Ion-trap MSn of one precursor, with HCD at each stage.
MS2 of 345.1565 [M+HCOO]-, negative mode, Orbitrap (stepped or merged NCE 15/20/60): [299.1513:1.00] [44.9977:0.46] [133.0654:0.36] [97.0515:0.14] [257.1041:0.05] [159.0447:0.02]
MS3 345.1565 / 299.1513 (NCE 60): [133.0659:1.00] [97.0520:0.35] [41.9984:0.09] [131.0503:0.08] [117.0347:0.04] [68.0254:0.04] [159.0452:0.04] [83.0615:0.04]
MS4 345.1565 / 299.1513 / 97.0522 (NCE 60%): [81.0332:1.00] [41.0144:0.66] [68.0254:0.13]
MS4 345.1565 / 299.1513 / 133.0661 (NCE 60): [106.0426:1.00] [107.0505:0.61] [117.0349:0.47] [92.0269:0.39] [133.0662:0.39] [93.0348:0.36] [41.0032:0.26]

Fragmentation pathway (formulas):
C17H21N4O4-, minus CH2O2 gives C16H19N4O2-, minus C13H14O2 gives C3H5N4-
C17H21N4O4-, minus CH2O2 gives C16H19N4O2-, minus C7H10N4O gives C9H9O-
Q: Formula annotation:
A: C16H20N4O2
Q: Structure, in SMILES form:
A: CC(C)n1cnnc1CNC(=O)C1CCOc2ccccc21
